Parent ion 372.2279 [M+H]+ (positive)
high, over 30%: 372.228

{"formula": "C21H29N3O3", "instrument": "Orbitrap ID-X", "collision_energy": "NCE 20%"}
